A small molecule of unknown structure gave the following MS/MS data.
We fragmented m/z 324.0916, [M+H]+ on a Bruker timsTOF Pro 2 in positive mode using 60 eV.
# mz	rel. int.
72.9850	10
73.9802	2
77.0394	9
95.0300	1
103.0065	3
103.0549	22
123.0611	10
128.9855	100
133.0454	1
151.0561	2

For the [M+H]+ case the neutral comes to 324.0916 - 1.0073 = 323.0843 Da.
For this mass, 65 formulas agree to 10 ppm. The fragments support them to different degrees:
C11H16F2N3O4P -1.0 ppm, 100%
C12H16ClF2N3O3 -1.6 ppm, 100%
C15H15ClFN3O2 +2.0 ppm, 100%
C11H13F4N5S +4.8 ppm, 100%
Fragment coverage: C15H15ClFN3O2 equals C11H13F4N5S. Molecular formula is C15H15ClFN3O2 (+2.0 ppm, RDBE 9).
Main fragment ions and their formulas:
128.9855 C4H2ClN2O+, loss of C11H14FNO
123.0611 C8H8F+, loss of C7H8ClN3O2
For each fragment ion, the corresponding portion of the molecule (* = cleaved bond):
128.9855 *C(=O)c1c(Cl)cnn1*
Spectrum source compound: CCn1ncc(Cl)c1C(=O)NC1CCOc2ccc(F)cc21, C15H15ClFN3O2.
